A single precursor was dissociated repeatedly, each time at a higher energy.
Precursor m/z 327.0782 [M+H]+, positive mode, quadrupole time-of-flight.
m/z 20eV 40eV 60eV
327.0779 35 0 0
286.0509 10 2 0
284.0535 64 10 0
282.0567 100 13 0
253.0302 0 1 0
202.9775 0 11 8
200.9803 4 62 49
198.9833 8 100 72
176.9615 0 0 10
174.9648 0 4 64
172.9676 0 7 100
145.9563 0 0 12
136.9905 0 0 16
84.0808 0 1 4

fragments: 282.0567 C13H14Cl2N3+, 198.9833 C8H5Cl2N2+
formula: C14H16Cl2N4O
smiles: NC(=O)C1CCCCN1Cc1cn2cc(Cl)cc(Cl)c2n1
name: 1-({6,8-dichloroimidazo[1,2-a]pyridin-2-yl}methyl)piperidine-2-carboxamide
